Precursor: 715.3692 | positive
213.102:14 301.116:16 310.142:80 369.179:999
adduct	[2M+Na]+
neutral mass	346.1893
formula	C19H26N2O4
groups	amide; alcohol; benzene ring; piperidine
smiles	NC(=O)CC1(O)CCCN(C(=O)c2cccc(OC3CCCC3)c2)C1
instrument	Bruker timsTOF Pro 2
collision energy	60 eV
ccs	263.6
